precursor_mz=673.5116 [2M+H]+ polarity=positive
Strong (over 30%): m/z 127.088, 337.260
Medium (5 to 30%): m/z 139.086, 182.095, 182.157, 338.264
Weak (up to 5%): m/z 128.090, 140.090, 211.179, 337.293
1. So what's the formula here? C18H32N4O2
2. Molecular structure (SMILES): COCCn1cc(CNC(=O)N2CCC(C)(C)CC(C)(C)C2)cn1
3. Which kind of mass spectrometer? Bruker timsTOF Pro 2
4. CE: stepped 20/40/60 eV
5. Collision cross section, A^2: 267.7
